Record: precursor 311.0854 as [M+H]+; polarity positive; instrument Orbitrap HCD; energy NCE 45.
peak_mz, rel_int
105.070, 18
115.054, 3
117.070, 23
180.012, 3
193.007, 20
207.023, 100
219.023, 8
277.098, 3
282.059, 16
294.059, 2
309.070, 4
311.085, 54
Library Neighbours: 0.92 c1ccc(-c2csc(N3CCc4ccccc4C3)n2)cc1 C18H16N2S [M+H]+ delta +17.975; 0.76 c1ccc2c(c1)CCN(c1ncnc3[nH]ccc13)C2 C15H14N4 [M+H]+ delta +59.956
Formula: C17H14N2O2S
Smiles: c12cc3c(cc1sc(N1CCc4ccccc4C1)n2)OCO3
